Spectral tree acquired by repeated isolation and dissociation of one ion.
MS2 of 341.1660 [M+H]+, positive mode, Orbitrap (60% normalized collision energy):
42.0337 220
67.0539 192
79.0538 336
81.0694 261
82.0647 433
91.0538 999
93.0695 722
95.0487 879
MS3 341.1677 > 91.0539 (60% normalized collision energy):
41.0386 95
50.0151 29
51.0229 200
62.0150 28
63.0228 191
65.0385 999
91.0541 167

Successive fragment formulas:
C17H23F2N2O3+ -(C10H16F2N2O3)-> C7H7+
Which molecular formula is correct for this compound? C17H22F2N2O3. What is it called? N-[1-(2,4-difluorophenoxy)propan-2-yl]-1-oxa-7-azaspiro[3.5]nonane-7-carboxamide. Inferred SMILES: c1(OCC(C)NC(=O)N2CCC3(CCO3)CC2)ccc(F)cc1F.
